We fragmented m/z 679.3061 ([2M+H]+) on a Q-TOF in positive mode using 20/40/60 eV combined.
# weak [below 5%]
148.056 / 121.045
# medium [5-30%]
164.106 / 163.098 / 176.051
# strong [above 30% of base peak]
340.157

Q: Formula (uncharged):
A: C18H18FN5O
Q: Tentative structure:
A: Fc1ccc(-c2nc(CN3CCn4c(nnc4C4CC4)C3)co2)cc1
